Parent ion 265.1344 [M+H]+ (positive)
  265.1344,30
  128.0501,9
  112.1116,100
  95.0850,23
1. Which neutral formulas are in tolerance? C14H17FN2O2 (-1.1 ppm), C17H16N2O (+3.3 ppm), C16H21ClO (-3.7 ppm); 8 CHNOPSFCl formulas within 5 ppm
2. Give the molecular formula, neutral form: C14H17FN2O2
3. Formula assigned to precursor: C14H18FN2O2+
4. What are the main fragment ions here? 112.1116 C7H14N+; 95.0850 C7H11+
5. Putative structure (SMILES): C(Nc1nc2c(F)cccc2o1)C1(O)CCCCC1
6. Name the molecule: 1-{[(4-fluoro-1,3-benzoxazol-2-yl)amino]methyl}cyclohexan-1-ol
7. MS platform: Orbitrap ID-X
8. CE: 20% (normalized)
